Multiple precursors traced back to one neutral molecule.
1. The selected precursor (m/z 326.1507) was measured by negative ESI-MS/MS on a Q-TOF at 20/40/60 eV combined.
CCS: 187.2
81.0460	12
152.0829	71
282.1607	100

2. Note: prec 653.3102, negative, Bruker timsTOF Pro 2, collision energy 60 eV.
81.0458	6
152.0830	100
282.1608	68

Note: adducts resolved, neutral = 327.1580 from 326.1507 as [M-H]-; 327.1587 from 653.3102 as [2M-H]-.
Question: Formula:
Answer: C18H21N3O3
Question: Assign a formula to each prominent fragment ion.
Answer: from the [2M-H]- precursor, 282.1608 C17H20N3O-; 152.0830 C7H10N3O-; 81.0458 C4H5N2-
Question: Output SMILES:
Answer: n1(C)nccc1C(NC(=O)CC1CCc2ccccc2C1)C(=O)O
Question: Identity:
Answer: 2-(1-methyl-1H-pyrazol-5-yl)-2-[2-(1,2,3,4-tetrahydronaphthalen-2-yl)acetamido]acetic acid
